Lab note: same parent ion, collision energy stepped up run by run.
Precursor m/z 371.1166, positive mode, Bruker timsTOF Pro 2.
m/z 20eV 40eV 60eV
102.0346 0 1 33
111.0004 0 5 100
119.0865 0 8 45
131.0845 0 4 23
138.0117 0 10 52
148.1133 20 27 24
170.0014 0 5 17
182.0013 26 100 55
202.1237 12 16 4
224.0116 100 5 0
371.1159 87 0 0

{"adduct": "[M+H]+", "formula": "C20H19ClN2O3", "smiles": "Cc1cccc2c1CCN(C(=O)CCn1c(=O)oc3cc(Cl)ccc31)C2"}
